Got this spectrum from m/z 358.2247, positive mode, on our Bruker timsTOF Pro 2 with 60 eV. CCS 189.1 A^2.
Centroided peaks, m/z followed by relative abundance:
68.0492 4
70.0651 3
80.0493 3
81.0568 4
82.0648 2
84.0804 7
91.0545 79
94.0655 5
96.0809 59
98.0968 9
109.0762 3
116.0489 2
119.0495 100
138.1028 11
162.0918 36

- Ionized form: [M+H]+
- What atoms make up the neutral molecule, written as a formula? C19H27N5O2
- Proper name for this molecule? 2-[(dimethylamino)methyl]-N-{1-[(5-methyl-1,2,4-oxadiazol-3-yl)methyl]piperidin-3-yl}benzamide
- Structure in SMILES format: Cc1nc(CN2CCCC(NC(=O)c3ccccc3CN(C)C)C2)no1
